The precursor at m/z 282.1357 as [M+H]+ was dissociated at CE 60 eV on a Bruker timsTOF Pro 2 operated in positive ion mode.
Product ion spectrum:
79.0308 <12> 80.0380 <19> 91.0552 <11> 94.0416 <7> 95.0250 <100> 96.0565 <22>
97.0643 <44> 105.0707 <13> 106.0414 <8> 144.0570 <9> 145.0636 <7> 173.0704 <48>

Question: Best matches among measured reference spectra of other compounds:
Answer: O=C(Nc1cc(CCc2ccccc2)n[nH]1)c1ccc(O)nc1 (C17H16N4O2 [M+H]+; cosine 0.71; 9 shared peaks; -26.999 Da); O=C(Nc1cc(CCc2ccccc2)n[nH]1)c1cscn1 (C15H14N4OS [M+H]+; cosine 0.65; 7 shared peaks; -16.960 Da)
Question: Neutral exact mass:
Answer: 281.1277
Question: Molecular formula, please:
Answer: C15H15N5O
Question: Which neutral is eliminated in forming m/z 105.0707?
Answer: C7H7N5O
Question: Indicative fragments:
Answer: 91.0552 = benzyl/tropylium
Question: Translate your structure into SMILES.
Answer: O=C(Nc1cc(CCc2ccccc2)n[nH]1)c1cc[nH]n1
